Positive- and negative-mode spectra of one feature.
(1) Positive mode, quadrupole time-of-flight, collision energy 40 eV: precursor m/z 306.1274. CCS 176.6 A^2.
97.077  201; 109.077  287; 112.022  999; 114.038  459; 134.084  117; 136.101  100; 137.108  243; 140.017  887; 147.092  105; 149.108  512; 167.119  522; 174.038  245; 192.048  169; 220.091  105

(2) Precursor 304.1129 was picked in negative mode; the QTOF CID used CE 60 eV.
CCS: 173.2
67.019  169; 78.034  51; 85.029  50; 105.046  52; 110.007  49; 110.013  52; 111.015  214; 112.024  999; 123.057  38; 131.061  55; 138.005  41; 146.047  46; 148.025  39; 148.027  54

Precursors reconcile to 305.1201 from 306.1274 as [M+H]+, 305.1202 from 304.1129 as [M-H]-.
1. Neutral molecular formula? C15H19N3O2S
2. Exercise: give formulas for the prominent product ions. from the [M+H]+ precursor, 167.119 C9H15N2O+; 149.108 C9H13N2+; 140.017 C6H6NOS+; 114.038 C5H8NS+; 112.022 C5H6NS+
3. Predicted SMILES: Cc1cscc1NC(=O)C1CCOC1c1cnn(C)c1C
